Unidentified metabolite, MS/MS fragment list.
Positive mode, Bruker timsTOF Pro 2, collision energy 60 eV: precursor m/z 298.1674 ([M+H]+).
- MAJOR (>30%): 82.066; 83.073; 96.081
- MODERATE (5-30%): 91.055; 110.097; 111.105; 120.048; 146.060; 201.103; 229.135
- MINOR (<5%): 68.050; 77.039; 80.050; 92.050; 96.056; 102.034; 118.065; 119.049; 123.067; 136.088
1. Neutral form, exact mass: 297.1590
2. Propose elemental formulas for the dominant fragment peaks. 201.103 C12H13N2O+, 146.060 C9H8NO+, 111.105 C7H13N+, 110.097 C7H12N+, 96.081 C6H10N+, 91.055 C7H7+, 83.073 C5H9N+, 82.066 C5H8N+
3. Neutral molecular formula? C16H19N5O
4. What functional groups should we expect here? tertiary amine, nitrile, benzene ring, piperidine
5. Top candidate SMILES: N#Cc1ccccc1OCCN1CCCCC1c1nc[nH]n1
